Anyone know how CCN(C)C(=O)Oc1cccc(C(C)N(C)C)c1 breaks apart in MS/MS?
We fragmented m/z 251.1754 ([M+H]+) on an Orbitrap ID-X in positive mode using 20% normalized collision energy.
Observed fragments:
46.0651/0.32,86.0600/0.07,206.1175/1.00,251.1752/0.03
